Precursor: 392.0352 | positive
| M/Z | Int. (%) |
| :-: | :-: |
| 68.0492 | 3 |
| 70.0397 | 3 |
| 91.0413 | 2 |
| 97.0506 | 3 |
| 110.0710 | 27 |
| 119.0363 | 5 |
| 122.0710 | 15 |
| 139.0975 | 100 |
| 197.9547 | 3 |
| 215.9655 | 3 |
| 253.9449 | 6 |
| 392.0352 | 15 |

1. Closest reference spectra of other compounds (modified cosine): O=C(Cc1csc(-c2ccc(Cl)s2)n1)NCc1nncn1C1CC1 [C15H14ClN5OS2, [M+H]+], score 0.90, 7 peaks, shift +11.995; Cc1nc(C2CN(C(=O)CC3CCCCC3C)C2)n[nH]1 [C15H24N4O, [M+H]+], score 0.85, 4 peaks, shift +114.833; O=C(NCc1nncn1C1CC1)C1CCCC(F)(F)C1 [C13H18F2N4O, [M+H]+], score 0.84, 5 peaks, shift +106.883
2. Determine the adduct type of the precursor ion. [M+H]+
3. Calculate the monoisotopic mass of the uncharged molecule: 391.0280
4. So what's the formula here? C15H14BrN5O3
5. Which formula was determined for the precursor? C15H15BrN5O3+
6. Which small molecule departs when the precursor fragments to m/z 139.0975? C9H4BrNO3
7. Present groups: amide, lactam, benzene ring, aryl bromide
8. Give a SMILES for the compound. O=C1COc2cc(Br)cc(C(=O)NCc3nncn3C3CC3)c2N1
9. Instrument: Orbitrap ID-X
10. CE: merged NCE 20/30/60
